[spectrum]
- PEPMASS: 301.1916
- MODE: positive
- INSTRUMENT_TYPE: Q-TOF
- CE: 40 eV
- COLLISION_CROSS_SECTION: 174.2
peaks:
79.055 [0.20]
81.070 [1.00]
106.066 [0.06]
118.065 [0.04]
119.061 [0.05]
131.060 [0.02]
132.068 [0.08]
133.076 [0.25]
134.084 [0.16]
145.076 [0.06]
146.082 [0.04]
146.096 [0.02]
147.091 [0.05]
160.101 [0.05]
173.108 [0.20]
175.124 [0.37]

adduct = [M+H]+
formula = C18H24N2O2
groups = amide, alcohol, aniline nitrogen, benzene ring
smiles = O=C(C1CCC(O)CC1)N1CCN(C2CC2)c2ccccc21
name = 4-(4-cyclopropyl-1,2,3,4-tetrahydroquinoxaline-1-carbonyl)cyclohexan-1-ol
